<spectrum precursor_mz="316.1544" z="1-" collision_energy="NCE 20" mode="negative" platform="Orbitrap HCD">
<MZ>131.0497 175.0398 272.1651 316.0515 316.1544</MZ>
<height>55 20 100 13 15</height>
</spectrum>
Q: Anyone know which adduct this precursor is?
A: [M-H]-
Q: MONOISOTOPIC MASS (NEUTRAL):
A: 317.1627
Q: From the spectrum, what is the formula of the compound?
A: C18H23NO4
Q: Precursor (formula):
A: C18H22NO4-
Q: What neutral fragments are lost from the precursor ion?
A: CO2 (carbon dioxide) to 272.1651
Q: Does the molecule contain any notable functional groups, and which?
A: carboxylic acid; amide; benzene ring; pyrrolidine
Q: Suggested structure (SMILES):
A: O=C(O)C(CC(=O)N1CCC2(CCOCC2)C1)c1ccccc1
